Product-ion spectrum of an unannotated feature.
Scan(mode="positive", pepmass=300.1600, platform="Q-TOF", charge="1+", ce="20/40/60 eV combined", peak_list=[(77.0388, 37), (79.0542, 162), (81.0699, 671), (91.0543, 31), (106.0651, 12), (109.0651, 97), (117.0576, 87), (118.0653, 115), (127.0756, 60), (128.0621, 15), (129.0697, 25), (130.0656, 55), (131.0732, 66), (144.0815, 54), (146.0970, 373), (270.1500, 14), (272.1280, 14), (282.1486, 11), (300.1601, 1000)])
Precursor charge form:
[M+H]+
Which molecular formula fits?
C18H21NO3
Suggested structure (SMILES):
O=C(O)C1CCC(C(=O)N2CC3(CC3)c3ccccc32)CC1
